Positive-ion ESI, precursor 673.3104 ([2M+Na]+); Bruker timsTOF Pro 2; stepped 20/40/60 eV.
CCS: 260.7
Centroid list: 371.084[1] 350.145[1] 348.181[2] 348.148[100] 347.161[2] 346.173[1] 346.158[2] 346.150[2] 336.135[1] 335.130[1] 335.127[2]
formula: C19H20FN3O
